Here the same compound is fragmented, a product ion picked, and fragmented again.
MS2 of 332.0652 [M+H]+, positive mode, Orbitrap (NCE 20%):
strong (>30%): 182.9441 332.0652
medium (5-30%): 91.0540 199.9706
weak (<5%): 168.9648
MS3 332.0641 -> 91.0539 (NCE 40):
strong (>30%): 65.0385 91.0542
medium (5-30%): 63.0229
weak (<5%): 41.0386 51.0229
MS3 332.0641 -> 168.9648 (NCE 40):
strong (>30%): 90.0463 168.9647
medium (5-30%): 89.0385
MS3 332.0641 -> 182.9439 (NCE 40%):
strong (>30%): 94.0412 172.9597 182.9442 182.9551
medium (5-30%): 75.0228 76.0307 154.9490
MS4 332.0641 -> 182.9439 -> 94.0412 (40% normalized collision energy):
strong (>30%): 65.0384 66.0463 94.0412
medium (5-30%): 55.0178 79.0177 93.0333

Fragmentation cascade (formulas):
C17H19BrNO+ -(C10H12BrNO)-> C7H7+
C17H19BrNO+ -(C10H15N)-> C7H4BrO+
Candidate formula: C17H18BrNO. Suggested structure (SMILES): O=C(NCCCCc1ccccc1)c1cccc(Br)c1.
